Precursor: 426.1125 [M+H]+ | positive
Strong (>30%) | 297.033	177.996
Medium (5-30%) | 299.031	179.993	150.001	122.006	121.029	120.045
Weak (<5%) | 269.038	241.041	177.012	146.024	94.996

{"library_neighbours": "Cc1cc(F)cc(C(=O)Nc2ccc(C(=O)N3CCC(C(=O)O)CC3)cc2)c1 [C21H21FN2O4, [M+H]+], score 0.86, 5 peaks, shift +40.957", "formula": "C21H19N3O5S", "fragments": "297.033 C15H9N2O3S+; 177.996 C8H4NO2S+; 150.001 C7H4NOS+; 122.006 C6H4NS+; 121.029 C7H5O2+", "smiles": "c1ccsc1-c1ocnc1C(=O)Nc1ccc(C(=O)N2CCC(C(=O)O)CC2)cc1", "instrument": "Bruker timsTOF Pro 2", "collision_energy": "40 eV", "ccs": "210.5"}
